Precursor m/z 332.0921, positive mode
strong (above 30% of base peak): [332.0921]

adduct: [M]+
formula: C20H14NO4+
precursor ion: C20H14NO4+
instrument: Orbitrap ID-X
collision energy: NCE 20
